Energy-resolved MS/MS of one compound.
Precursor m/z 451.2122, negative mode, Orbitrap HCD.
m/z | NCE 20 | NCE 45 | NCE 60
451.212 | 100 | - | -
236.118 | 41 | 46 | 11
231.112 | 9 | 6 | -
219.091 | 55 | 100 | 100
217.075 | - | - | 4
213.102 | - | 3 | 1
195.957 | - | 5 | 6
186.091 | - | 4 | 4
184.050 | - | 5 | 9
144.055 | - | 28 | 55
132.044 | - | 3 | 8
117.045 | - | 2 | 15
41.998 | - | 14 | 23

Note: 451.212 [C28H27N4O2-] is the top peak at low CE, replaced by 219.091 [C15H11N2-] once the energy is high.
{"adduct": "[M-H]-", "fragments": "236.118 C15H14N3-; 219.091 C15H11N2-; 144.055 C8H6N3-; 117.045 C7H5N2-; 41.998 CNO-", "formula": "C28H28N4O2", "smiles": "CC(C)C(C(=O)NC(Cc1ccccc1)c1nc2ccccc2[nH]1)N1Cc2ccccc2C1=O"}
